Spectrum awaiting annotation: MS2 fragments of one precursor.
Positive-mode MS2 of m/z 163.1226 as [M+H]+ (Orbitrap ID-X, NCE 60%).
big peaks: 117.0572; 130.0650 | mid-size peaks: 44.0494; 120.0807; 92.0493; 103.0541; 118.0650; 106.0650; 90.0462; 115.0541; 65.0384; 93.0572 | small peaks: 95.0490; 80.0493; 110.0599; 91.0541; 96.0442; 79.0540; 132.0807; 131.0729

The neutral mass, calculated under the [M+H]+ assumption, is 163.1226 - 1.0073 = 162.1153 Da.
Only C10H14N2 fits within 5 ppm (-2.3 ppm, RDBE 5).
Key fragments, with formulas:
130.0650 C9H8N+, loss of CH7N
120.0807 C8H10N+, loss of C2H5N
118.0650 C8H8N+, loss of C2H7N
117.0572 C8H7N+, loss of C2H8N
115.0541 C9H7+, loss of CH8N2
106.0650 C7H8N+, loss of C3H7N
103.0541 C8H7+, loss of C2H8N2
65.0384 C5H5+, loss of C5H10N2
44.0494 C2H6N+, loss of C8H9N
Substructure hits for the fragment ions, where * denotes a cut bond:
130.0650 *CCC=Cc1cccnc1
120.0807 *CC=Cc1cccnc1
118.0650 *CC=Cc1cccnc1
117.0572 *CC=Cc1cccnc1
NPClassifier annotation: Alkaloids > Nicotinic acid alkaloids > Pyridine alkaloids
These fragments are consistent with Metanicotine, C10H14N2 (CNCCC=Cc1cccnc1).
